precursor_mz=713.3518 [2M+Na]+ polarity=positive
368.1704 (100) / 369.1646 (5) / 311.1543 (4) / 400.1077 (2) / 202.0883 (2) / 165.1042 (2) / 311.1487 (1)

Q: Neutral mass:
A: 345.1801
Q: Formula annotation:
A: C17H23N5O3
Q: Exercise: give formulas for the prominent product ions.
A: 368.1704 C17H23N5NaO3+
Q: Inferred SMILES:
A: Cc1nnc(CC2CCC(NC(=O)c3nn4c(c3C)OCCC4)C2)o1
Q: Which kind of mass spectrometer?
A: Bruker timsTOF Pro 2
Q: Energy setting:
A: 60 eV
Q: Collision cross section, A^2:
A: 261.6
